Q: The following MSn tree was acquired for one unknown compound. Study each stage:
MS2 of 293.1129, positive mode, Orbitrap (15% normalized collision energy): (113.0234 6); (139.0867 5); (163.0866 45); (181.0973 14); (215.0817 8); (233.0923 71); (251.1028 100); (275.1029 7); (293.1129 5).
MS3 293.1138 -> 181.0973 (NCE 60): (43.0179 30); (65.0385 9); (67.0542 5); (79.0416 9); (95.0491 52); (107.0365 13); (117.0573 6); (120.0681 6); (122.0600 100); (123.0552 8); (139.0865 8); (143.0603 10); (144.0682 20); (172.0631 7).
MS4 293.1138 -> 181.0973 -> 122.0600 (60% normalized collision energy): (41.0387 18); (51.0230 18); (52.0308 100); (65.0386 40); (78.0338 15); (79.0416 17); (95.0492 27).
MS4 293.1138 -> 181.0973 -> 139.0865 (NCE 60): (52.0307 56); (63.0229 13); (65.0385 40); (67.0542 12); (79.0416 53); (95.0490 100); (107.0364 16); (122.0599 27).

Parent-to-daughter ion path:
C14H17N2O5+ -(C5H4O3)-> C9H13N2O2+ -(C2H5NO)-> C7H8NO+
C14H17N2O5+ -(C5H4O3)-> C9H13N2O2+ -(C2H2O)-> C7H11N2O+
adduct	[M+H]+
formula	C14H16N2O5
smiles	COc1ccc(NC(C)=O)c(NC(=O)C2CC2C(=O)O)c1
